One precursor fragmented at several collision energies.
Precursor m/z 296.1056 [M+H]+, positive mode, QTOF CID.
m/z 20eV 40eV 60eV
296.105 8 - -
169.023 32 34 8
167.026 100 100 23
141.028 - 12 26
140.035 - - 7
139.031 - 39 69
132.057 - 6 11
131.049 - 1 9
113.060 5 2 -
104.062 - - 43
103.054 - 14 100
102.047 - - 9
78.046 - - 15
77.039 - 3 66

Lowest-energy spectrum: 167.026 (C9H8ClO+) on top. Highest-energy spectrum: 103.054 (C8H7+) on top.
1. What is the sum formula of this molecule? C15H18ClNO3
2. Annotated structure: O=C(NCc1cc(Cl)cc2c1OCC2)C1CCCOC1
